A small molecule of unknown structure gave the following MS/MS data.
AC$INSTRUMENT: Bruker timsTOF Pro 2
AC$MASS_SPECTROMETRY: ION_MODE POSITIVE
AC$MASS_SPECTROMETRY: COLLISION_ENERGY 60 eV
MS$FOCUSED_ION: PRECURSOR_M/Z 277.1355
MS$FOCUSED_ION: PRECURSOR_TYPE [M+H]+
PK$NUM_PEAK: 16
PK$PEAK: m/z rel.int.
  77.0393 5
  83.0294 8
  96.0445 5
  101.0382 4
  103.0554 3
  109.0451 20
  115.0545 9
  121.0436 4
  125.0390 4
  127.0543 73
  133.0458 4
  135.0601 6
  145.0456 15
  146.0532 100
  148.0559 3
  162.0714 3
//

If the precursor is [M+H]+, then M = 277.1355 - 1.0073 = 276.1282 Da.
Accurate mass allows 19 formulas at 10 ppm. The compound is C15H17FN2O2 (+3.0 ppm, 8 rings plus double bonds).
Peak-by-peak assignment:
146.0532 C10H7F+, loss of C5H11N2O2
145.0456 C10H6F+, loss of C5H12N2O2
135.0601 C9H8F+, loss of C6H10N2O2
127.0543 C10H7+, loss of C5H11FN2O2
121.0436 C8H6F+, loss of C7H12N2O2
115.0545 C9H7+, loss of C6H11FN2O2
109.0451 C7H6F+, loss of C8H12N2O2; fluorobenzyl
101.0382 C8H5+, loss of C7H13FN2O2
96.0445 C5H6NO+, loss of C10H12FNO
Which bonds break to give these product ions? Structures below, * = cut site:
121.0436 *CC(*)c1ccc(F)cc1
109.0451 *C(*)c1ccc(F)cc1
96.0445 *Cc1cnoc1C
The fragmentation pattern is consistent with Cc1oncc1CN1CC(O)CC1c1ccc(F)cc1, formula C15H17FN2O2.
